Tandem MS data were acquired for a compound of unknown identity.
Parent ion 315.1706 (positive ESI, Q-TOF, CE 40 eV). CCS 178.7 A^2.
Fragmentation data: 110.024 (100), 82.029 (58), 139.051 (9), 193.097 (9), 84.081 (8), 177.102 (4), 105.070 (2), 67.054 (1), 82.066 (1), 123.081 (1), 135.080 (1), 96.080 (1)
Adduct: [M+H]+. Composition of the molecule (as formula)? C18H22N2O3. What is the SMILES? Cc1cc(C(=O)N2CCC(Oc3c(C)cccc3C)CC2)on1.
